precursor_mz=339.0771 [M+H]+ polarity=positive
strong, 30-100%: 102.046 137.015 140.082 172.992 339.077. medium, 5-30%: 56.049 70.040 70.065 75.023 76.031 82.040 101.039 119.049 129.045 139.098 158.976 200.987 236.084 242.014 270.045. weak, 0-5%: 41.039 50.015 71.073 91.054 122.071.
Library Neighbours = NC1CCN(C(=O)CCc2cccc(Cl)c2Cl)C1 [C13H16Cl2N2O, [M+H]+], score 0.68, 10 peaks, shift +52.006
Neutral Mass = 338.0701
Candidate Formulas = C15H24Cl2S2 (+0.5 ppm), C15H16Cl2N4O (-0.9 ppm), C17H14F3O2P (+4.4 ppm), C9H20ClFN2O6S (-4.9 ppm); 58 CHNOPSFCl formulas within 5 ppm
Formula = C15H16Cl2N4O
Rdbe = 9
Groups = amide, benzene ring, aryl chloride
Smiles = n1(CC2CN(C(=O)CCc3c(Cl)cccc3Cl)C2)ccnn1
Instrument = Orbitrap ID-X, MSn scans merged into one pseudo-MS2
Collision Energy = NCE 20/30/40/60 merged
